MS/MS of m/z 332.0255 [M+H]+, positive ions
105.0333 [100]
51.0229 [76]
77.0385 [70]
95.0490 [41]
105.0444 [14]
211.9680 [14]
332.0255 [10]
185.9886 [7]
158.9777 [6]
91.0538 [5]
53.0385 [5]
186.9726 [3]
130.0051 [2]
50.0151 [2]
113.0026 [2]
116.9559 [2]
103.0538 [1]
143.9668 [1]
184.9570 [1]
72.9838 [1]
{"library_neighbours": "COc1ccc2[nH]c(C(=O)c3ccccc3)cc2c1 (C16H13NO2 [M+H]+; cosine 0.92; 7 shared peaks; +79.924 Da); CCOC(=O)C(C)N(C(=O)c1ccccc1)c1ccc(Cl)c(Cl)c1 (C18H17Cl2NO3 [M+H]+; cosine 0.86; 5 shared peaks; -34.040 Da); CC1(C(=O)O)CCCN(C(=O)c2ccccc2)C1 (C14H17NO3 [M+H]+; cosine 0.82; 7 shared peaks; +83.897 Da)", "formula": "C15H10ClN3O2S", "fragments": "211.9680 C7H3ClN3OS+; 185.9886 C6H5ClN3S+; 105.0333 C7H5O+; 91.0538 C7H7+; 77.0385 C6H5+", "diagnostic_ions": "105.0333 = benzoyl; 77.0385 = phenyl", "smiles": "O=C(CSc1nc(=O)n2cc(Cl)ccc2n1)c1ccccc1", "instrument": "Orbitrap ID-X, MSn scans merged into one pseudo-MS2", "collision_energy": "merged NCE 20/30/40/60"}
